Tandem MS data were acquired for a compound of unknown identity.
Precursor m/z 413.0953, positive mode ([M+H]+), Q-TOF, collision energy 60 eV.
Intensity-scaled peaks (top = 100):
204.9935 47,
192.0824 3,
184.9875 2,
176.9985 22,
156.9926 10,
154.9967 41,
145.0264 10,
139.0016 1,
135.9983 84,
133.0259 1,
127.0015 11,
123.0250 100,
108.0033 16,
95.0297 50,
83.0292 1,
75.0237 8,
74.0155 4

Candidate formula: C19H16F4N2O2S. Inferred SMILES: O=C(c1ccccc1F)N1CCN(C(=O)c2ccccc2SC(F)(F)F)CC1.
